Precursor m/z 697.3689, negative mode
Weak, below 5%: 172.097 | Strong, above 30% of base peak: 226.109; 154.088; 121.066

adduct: [2M-H]-
formula: C19H27NO5
fragments: 226.109 C11H16NO4-, 154.088 C8H12NO2-, 121.066 C8H9O-
name: 3-[3-(2,5-dimethylphenoxy)-N-(oxan-4-yl)propanamido]propanoic acid
smiles: Cc1ccc(C)c(OCCC(=O)N(CCC(=O)O)C2CCOCC2)c1
instrument: Bruker timsTOF Pro 2
collision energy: 60 eV
ccs: 268.0
